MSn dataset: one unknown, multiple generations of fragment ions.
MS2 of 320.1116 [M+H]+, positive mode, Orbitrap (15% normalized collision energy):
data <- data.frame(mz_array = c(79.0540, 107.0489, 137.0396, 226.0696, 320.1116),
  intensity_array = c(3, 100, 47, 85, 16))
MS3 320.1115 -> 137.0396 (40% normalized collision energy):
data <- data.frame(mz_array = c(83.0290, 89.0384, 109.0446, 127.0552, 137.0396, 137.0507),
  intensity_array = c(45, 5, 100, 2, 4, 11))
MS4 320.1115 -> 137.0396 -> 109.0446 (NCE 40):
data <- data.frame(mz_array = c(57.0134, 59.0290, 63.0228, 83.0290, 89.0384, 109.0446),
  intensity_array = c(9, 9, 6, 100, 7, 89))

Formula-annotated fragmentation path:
C17H19FNO2S+ -(C9H13NOS)-> C8H6FO+ -(CO)-> C7H6F+
formula	C17H18FNO2S
smiles	Cc1ccc(C(=O)N2CCSC(c3ccco3)CC2)cc1F
